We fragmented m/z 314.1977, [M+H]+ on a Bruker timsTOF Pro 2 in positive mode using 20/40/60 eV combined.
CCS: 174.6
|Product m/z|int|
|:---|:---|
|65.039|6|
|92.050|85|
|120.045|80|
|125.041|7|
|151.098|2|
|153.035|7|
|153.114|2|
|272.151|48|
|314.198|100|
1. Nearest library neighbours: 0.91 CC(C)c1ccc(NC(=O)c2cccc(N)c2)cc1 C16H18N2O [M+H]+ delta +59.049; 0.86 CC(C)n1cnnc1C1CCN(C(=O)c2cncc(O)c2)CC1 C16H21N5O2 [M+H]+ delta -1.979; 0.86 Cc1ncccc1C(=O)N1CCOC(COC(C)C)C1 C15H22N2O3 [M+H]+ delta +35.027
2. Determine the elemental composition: C17H23N5O
3. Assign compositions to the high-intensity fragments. 272.151 C14H18N5O+; 120.045 C7H6NO+; 92.050 C6H6N+
4. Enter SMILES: Cc1ncccc1C(=O)N1CCCC(c2nncn2C(C)C)C1
